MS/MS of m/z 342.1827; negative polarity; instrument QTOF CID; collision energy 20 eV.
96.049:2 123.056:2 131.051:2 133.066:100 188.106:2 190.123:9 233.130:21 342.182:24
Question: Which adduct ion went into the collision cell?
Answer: [M-H]-
Question: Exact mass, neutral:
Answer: 343.1896
Question: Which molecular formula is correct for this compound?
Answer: C19H25N3O3
Question: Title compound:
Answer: N-[(3,5-dimethyl-1,2-oxazol-4-yl)methyl]-2-(2-phenylethyl)morpholine-4-carboxamide
Question: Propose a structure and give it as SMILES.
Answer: Cc1noc(C)c1CNC(=O)N1CCOC(CCc2ccccc2)C1
